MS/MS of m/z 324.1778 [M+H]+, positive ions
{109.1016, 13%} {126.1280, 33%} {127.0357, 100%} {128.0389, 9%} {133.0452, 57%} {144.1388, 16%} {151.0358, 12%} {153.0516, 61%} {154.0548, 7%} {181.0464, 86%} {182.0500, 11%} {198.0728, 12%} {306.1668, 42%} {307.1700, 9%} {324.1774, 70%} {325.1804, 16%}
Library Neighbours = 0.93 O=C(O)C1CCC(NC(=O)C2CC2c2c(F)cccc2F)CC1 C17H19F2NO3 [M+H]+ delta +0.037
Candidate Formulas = C18H23F2NO2 (+2.6 ppm), C11H26N5O4P (-5.3 ppm), C14H30NO3PS (+6.6 ppm); 24 CHNOPSFCl formulas within 10 ppm
Formula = C18H23F2NO2
Fragments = 306.1668 C18H22F2NO+; 181.0464 C10H7F2O+; 153.0516 C9H7F2+; 144.1388 C8H18NO+; 133.0452 C9H6F+; 127.0357 C7H5F2+; 126.1280 C8H16N+; 109.1016 C8H13+
Smiles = O=C(NCC1(CO)CCCCC1)C1CC1c1c(F)cccc1F
Name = 2-(2,6-difluorophenyl)-N-{[1-(hydroxymethyl)cyclohexyl]methyl}cyclopropane-1-carboxamide
Instrument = Bruker timsTOF Pro 2
Collision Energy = 20/40/60 eV combined
Ccs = 177.4
